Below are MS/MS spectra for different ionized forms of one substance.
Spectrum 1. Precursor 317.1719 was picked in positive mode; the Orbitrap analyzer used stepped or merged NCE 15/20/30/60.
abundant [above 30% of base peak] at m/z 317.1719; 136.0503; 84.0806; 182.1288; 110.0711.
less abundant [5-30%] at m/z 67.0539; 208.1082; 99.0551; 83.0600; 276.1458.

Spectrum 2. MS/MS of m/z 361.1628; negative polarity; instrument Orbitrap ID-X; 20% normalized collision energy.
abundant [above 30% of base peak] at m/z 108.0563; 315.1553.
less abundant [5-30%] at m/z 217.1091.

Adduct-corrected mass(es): 316.1646 from 317.1719 as [M+H]+, 316.1646 from 361.1628 as [M+HCOO]-.
FORMULA	C15H20N6O2
FRAGMENTS	from the [M+HCOO]- precursor, 217.1091 C11H13N4O-, 108.0563 C5H6N3-
NAME	rac-3-[(1R,2S)-2-[(1-methyl-1H-pyrazol-4-yl)oxy]cyclopentyl]-1-(2-methylpyrimidin-5-yl)urea
SMILES	Cc1ncc(NC(=O)NC2CCCC2Oc2cnn(C)c2)cn1
